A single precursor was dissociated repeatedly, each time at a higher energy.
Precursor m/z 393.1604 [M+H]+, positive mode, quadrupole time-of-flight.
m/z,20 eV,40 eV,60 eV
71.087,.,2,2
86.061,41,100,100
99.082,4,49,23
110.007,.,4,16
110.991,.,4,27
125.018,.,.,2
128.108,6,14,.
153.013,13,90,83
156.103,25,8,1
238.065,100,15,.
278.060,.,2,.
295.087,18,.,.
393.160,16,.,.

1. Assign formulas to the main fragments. 295.087 C12H15N4O3S+, 156.103 C8H14NO2+, 153.013 C6H5N2OS+, 128.108 C7H14NO+, 99.082 C6H11O+, 86.061 C4H8NO+
2. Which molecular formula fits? C18H24N4O4S
3. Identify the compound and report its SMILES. CC(C)(C)CC(=O)NCC(=O)N1CCOCC1c1nnc(-c2cccs2)o1
